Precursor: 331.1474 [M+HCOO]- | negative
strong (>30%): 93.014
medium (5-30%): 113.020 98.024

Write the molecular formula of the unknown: C14H20F2N2O2
What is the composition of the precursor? C15H21F2N2O4-
Which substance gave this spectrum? 1-[1-(2,4-difluorophenyl)-2-methylpropyl]-3-[(2R)-2-hydroxypropyl]urea
Give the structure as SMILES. CC(O)CNC(=O)NC(c1ccc(F)cc1F)C(C)C
Instrument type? Bruker timsTOF Pro 2
CE: 60 eV
CCS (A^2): 185.3
